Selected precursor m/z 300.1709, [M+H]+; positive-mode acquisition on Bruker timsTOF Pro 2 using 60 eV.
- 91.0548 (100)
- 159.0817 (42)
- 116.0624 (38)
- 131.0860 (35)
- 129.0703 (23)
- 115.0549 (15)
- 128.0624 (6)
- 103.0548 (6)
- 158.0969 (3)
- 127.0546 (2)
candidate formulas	C17H21N3O2 (+0.8 ppm), C12H21F4N3O (+5.2 ppm), C10H26FN5S2 (+7.5 ppm); 23 CHNOPSFCl formulas within 10 ppm
formula	C17H21N3O2
precursor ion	C17H22N3O2+
diagnostic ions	91.0548 = benzyl/tropylium
smiles	CC(=O)NC(C)(C)c1noc(-c2ccc3c(c2)CCCC3)n1
